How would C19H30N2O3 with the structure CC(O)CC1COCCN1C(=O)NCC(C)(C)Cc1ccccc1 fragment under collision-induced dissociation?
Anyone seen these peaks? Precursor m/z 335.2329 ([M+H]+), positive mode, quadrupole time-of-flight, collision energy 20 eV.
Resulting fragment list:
Intense (> 30 %)	146.118 [C7H16NO2+]
Moderate (5–30 %)	335.233 [C19H31N2O3+]; 86.060 [C4H8NO+]; 317.221 [C19H29N2O2+]
Faint (≤ 5 %)	128.107 [C7H14NO+]; 164.144 [C11H18N+]
CCS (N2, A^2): 177.2
